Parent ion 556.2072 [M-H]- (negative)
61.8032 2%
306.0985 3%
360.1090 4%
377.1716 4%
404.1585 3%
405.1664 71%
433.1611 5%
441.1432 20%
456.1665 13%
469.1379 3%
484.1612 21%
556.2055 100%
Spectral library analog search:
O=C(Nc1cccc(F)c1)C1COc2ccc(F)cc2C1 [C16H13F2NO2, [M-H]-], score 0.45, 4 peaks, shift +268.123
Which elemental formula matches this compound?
C26H32ClN7O5
Key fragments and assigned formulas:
441.1432 C21H22ClN6O3-, 433.1611 C22H21N6O4-
Suggested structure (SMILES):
CNC(=O)COc1cc2cc(Nc3nc(N4CCC(C(=O)N(C)C)CC4)ncc3Cl)cc(OC)c2n(C)c1=O
Instrument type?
Orbitrap ID-X, MSn scans merged into one pseudo-MS2
CE:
NCE 20/40/45/60 merged
